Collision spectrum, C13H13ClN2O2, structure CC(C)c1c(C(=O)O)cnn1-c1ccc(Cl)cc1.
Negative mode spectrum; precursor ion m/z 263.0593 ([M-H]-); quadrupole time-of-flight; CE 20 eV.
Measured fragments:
# DOMINANT [30-100%]
219.0705 [C12H12ClN2-]
# INTERMEDIATE [5-30%]
150.0112 183.0928 [C12H11N2-]
# MINOR [0-5%]
125.0169 177.0214 [C9H6ClN2-] 204.0449 [C11H9ClN2-] 263.0587 [C13H12ClN2O2-]
